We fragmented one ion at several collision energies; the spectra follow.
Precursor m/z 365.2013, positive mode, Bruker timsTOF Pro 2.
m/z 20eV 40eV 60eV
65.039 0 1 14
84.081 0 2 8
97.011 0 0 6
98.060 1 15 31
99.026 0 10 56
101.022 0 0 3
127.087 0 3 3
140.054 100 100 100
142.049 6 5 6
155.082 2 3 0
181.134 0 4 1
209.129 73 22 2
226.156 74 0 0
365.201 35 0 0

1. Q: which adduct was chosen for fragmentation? [M+H]+
2. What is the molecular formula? C18H28N4O2S
3. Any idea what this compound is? N-[1-(2,4-dimethyl-1,3-thiazol-5-yl)ethyl]-1-(pyrrolidine-1-carbonyl)piperidine-3-carboxamide
4. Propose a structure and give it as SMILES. Cc1nc(C)c(C(C)NC(=O)C2CCCN(C(=O)N3CCCC3)C2)s1
